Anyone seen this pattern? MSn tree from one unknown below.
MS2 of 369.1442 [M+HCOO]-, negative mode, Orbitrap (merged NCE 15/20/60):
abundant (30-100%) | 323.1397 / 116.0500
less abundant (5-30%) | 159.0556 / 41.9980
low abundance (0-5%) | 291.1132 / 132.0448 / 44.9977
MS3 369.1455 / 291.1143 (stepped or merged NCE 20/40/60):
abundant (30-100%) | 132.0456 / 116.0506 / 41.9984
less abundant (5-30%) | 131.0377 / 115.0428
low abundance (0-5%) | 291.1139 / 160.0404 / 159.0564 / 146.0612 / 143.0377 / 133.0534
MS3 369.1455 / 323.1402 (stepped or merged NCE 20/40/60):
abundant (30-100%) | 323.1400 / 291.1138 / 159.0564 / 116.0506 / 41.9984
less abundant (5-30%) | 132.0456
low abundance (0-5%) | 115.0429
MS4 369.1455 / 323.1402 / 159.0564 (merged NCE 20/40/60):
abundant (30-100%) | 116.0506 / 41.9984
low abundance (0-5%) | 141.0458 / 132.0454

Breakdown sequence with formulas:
C20H21N2O5-, minus C2H6O3 gives C18H15N2O2-
C20H21N2O5-, minus CH2O2 gives C19H19N2O3-, minus C10H12O2 gives C9H7N2O-
Which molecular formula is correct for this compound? C19H20N2O3. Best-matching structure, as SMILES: COc1cccc(C(CNC(=O)c2cc3ccccc3[nH]2)OC)c1.
